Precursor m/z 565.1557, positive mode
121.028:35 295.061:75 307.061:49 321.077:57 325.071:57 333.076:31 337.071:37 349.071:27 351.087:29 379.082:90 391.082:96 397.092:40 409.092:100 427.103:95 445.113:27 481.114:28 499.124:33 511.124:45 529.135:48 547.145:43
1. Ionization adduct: [M+H]+
2. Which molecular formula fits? C26H28O14
3. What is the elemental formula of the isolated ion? C26H29O14+
4. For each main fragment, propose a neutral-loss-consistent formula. 427.103 C22H19O9+; 409.092 C22H17O8+; 391.082 C22H15O7+; 379.082 C21H15O7+; 295.061 C17H11O5+
5. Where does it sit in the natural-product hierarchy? Shikimates and Phenylpropanoids > Flavonoids
6. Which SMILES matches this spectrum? O=c1cc(-c2ccc(O)cc2)oc2c(C3OC(CO)C(O)C(O)C3O)c(O)c(C3OCC(O)C(O)C3O)c(O)c12
7. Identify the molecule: Corymboside
8. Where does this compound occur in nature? Passiflora incarnata, Vicia faba and 38 more
9. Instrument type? Orbitrap ID-X, MSn scans merged into one pseudo-MS2
10. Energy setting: NCE 20/30/40/60 merged
